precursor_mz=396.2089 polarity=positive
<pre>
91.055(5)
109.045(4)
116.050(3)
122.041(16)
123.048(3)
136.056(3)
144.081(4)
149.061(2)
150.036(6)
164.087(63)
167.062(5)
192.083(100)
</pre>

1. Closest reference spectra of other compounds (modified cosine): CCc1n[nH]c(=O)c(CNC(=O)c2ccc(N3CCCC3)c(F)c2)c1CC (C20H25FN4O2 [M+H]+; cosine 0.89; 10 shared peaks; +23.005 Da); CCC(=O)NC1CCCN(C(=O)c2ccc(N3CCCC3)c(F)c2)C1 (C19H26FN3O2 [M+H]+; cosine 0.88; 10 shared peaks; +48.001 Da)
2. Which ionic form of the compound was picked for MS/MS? [M+H]+
3. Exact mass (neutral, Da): 395.2009
4. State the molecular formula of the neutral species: C23H26FN3O2
5. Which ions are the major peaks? 192.083 C11H11FNO+; 167.062 C8H8FN2O+; 164.087 C10H11FN+; 150.036 C8H5FNO+; 122.041 C7H5FN+
6. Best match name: N-(1-benzyl-2-oxopiperidin-3-yl)-3-fluoro-4-(pyrrolidin-1-yl)benzamide
7. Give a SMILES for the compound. O=C(NC1CCCN(Cc2ccccc2)C1=O)c1ccc(N2CCCC2)c(F)c1
8. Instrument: Bruker timsTOF Pro 2
9. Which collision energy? 60 eV
10. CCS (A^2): 202.8
